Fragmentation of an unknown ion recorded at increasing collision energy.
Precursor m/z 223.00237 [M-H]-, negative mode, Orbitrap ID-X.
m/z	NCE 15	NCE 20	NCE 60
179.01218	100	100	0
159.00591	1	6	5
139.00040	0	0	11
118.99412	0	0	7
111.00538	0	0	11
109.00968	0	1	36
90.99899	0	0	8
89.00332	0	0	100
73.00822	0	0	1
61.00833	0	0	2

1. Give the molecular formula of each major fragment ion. 179.01218 C7H3F4O-, 139.00040 C7HF2O-, 111.00538 C6HF2-, 109.00968 C6H2FO-
2. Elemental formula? C8H4F4O3
3. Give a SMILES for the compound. O=C(O)c1c(F)cc(OC(F)F)cc1F
4. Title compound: 4-(difluoromethoxy)-2,6-difluorobenzoic acid
